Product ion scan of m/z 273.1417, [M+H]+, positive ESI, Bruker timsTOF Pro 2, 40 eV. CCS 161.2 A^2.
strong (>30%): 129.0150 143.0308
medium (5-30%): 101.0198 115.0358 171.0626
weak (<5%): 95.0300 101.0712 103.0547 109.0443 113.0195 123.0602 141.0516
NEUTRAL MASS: 272.1336
CANDIDATE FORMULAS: C13H18F2N2O2 (+2.9 ppm), C12H23ClF2O2 (-3.8 ppm), C6H15F3N8O (+8.6 ppm); 18 CHNOPSFCl formulas within 10 ppm
FORMULA: C13H18F2N2O2
FRAGMENTS: 171.0626 C9H9F2O+; 143.0308 C7H5F2O+; 129.0150 C6H3F2O+; 115.0358 C6H5F2+; 101.0198 C5H3F2+
RDBE: 5
SMILES: CC(C)NC(=O)NC(C)COc1ccc(F)cc1F
